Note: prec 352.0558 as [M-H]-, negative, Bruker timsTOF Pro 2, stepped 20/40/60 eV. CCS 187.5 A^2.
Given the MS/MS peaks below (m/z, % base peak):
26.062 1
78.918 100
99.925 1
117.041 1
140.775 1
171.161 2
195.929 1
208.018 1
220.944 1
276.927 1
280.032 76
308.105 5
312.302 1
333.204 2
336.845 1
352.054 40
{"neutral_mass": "353.0627", "precursor_ion": "C16H19BrNO3-", "fragments": "280.032 C13H15BrNO-, 78.918 Br-", "diagnostic_ions": "78.918 = bromide", "formula": "C16H20BrNO3", "rdbe": "7", "groups": "carboxylic acid, amide, benzene ring, aryl bromide", "smiles": "CC1(C)CC1C(=O)N(CCC(=O)O)Cc1cccc(Br)c1", "name": "3-{N-[(3-bromophenyl)methyl]-1-[(1S)-2,2-dimethylcyclopropyl]formamido}propanoic acid"}
